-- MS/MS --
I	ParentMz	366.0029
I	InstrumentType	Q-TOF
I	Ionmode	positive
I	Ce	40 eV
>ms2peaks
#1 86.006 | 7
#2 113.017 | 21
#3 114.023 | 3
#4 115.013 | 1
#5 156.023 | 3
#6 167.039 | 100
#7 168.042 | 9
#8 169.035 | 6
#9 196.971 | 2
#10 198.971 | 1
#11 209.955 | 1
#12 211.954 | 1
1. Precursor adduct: [M+H]+
2. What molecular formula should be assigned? C13H12BrN5OS
3. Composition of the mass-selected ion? C13H13BrN5OS+
4. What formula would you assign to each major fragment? 167.039 C6H7N4S+
5. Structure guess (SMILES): s1c(NCC(=O)Nc2ccc(Br)cc2)nn2cc(C)nc12
